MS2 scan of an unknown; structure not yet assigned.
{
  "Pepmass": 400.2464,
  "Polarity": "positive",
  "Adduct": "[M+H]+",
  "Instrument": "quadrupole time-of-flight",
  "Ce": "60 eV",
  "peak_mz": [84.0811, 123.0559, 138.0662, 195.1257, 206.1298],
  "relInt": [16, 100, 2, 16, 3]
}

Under [M+H]+, neutral M equals 400.2464 - 1.0073 = 399.2391 Da.
48 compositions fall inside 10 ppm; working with C20H29N7O2 (+2.1 ppm; RDBE 10).
Subformula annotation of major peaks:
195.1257 C9H15N4O+, loss of C11H15N3O
123.0559 C6H7N2O+, loss of C14H23N5O
84.0811 C5H10N+, loss of C15H20N6O2; tetrahydropyridinium (piperidine type)
Each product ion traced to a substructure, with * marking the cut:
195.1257 *n1ncc(N2CCN(C)CC2)cc1=O
123.0559 *C(=O)c1cc(CC)n[nH]1
We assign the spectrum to 2-[1-(3-ethyl-1H-pyrazole-5-carbonyl)piperidin-3-yl]-5-(4-methylpiperazin-1-yl)-2,3-dihydropyridazin-3-one, formula C20H29N7O2, SMILES n1cc(N2CCN(C)CC2)cc(=O)n1C1CCCN(C(=O)c2cc(CC)n[nH]2)C1.
